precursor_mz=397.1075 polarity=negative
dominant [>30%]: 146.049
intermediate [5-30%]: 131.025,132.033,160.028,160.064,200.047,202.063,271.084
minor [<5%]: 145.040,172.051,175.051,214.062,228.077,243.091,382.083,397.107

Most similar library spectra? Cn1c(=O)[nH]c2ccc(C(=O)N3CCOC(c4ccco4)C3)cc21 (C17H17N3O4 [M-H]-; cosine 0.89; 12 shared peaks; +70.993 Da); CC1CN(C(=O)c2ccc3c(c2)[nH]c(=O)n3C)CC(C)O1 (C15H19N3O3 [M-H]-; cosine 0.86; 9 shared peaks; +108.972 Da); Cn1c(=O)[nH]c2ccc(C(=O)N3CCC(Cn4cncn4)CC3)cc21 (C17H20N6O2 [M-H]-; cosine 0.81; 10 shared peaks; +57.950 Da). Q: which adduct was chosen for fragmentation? [M-H]-. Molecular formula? C20H19ClN4O3. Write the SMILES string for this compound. Cn1c(=O)[nH]c2ccc(C(=O)N3CCN(Cc4ccc(Cl)cc4)C(=O)C3)cc21. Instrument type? Bruker timsTOF Pro 2. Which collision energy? 60 eV. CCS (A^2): 204.8.
